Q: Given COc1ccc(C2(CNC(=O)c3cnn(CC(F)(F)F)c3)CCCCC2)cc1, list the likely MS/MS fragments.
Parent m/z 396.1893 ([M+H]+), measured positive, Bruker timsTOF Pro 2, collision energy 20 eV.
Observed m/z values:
-----
#1 396.191; 79
#2 288.133; 100
#3 206.054; 5
#4 203.144; 34
#5 194.055; 69
#6 177.028; 19
#7 121.066; 91
-----
